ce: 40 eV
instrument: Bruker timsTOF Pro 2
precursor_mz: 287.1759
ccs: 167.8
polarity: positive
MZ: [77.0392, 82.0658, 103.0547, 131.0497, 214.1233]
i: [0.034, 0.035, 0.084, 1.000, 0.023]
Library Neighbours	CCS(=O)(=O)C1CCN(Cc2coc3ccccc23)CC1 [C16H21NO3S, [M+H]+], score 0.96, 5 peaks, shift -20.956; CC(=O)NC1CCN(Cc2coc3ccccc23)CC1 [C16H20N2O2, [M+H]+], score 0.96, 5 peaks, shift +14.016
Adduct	[M+H]+
Neutral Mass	286.1681
Candidate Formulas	C9H24ClFN6O (+0.7 ppm), C17H22N2O2 (+1.7 ppm), C16H27ClO2 (-4.7 ppm); 15 CHNOPSFCl formulas within 10 ppm
Formula	C17H22N2O2
Fragments	131.0497 C9H7O+, 103.0547 C8H7+, 82.0658 C5H8N+, 77.0392 C6H5+
Smiles	CN(C)C(=O)C1CCN(Cc2coc3ccccc23)CC1
